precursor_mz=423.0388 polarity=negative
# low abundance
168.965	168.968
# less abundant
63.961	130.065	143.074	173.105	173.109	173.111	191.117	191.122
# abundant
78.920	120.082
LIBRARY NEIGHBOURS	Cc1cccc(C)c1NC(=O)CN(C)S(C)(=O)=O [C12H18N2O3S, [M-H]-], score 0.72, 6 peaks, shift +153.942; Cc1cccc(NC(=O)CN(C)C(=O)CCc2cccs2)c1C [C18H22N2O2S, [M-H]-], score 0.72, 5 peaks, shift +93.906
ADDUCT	[M-H]-
FORMULA	C18H21BrN2O3S
DIAGNOSTIC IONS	78.920 = bromide
SMILES	Cc1cccc(C)c1NC(=O)CN(C)S(=O)(=O)Cc1cccc(Br)c1
NAME	N-(2,6-dimethylphenyl)-2-[N-methyl(3-bromophenyl)methanesulfonamido]acetamide
INSTRUMENT	Bruker timsTOF Pro 2
COLLISION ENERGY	60 eV
CCS	188.6
